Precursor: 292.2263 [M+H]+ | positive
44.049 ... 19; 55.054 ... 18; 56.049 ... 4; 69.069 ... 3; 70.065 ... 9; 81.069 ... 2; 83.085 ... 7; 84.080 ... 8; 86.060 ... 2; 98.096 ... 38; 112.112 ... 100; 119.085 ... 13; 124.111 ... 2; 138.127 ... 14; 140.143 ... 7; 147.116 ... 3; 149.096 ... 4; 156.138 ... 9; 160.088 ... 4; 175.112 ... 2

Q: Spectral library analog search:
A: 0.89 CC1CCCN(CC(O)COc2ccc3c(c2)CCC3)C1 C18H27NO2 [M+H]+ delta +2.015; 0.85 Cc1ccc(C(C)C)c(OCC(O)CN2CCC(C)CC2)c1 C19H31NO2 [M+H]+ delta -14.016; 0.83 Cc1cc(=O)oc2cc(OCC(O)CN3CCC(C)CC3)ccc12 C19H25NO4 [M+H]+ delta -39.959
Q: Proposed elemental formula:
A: C18H29NO2
Q: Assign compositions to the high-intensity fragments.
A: 138.127 C9H16N+; 112.112 C7H14N+; 98.096 C6H12N+; 55.054 C4H7+; 44.049 C2H6N+
Q: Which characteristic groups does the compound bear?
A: alcohol, tertiary amine, benzene ring, piperidine
Q: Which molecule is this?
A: 3-(2-Methyl-1-piperidyl)-1-(2,3,5-trimethylphenoxy)-2-propanol
Q: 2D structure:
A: Cc1cc(C)c(C)c(OCC(O)CN2CCCCC2C)c1
Q: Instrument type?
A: Orbitrap ID-X
Q: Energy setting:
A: NCE 60%
